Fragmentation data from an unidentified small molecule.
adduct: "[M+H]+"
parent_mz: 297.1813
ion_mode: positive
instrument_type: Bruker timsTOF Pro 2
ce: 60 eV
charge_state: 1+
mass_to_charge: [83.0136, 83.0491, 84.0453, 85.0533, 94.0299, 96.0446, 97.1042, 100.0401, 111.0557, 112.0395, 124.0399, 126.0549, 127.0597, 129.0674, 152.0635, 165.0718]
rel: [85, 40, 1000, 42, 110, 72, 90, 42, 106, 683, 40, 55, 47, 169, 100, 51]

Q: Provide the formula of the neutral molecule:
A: C15H24N2O4
Q: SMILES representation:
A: O=C(O)CCNC(=O)C1CC(=O)N(C2CCCCCC2)C1
